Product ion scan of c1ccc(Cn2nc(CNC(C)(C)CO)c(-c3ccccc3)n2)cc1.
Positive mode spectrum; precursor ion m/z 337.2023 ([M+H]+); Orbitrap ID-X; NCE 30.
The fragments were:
91.054 = 999 C7H7+
117.070 = 24
192.093 = 39
220.112 = 60
248.118 = 576 C16H14N3+
